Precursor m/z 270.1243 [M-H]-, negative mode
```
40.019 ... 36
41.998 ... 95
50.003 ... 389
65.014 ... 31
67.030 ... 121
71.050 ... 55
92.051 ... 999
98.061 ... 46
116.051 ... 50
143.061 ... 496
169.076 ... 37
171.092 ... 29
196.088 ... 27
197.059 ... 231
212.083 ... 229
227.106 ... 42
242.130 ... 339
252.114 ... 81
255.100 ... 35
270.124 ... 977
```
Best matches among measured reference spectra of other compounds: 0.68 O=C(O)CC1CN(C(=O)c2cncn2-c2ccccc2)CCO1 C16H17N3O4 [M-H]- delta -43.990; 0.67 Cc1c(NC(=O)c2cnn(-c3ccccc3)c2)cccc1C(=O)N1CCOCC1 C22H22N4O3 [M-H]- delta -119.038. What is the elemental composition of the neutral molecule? C15H17N3O2. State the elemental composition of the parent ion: C15H16N3O2-. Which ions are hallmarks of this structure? 41.998 = cyanate. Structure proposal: CC(NC(=O)C1(O)CC1)c1ccc(-n2ccnc2)cc1. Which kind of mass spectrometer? Orbitrap ID-X, MSn scans merged into one pseudo-MS2. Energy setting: NCE 20/30/40/60 merged.
